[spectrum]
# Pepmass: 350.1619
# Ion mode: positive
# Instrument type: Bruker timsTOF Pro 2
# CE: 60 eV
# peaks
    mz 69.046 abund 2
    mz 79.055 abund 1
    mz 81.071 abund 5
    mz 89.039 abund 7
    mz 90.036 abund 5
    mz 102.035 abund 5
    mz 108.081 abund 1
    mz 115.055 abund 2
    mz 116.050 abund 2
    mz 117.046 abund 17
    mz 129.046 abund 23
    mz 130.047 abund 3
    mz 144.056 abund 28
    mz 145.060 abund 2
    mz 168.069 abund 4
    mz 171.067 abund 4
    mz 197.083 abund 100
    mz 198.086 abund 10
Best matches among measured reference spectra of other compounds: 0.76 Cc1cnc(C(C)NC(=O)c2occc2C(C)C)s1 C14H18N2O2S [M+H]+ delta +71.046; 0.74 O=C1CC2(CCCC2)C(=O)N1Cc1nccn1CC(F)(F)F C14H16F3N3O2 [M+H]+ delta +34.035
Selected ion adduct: [M+H]+
What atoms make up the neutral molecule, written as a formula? C19H19N5O2
Composition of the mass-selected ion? C19H20N5O2+
Structure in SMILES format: c1(C(C)N2C(=O)C3CCCCC3C2=O)nc2c3ccccc3ncn2n1
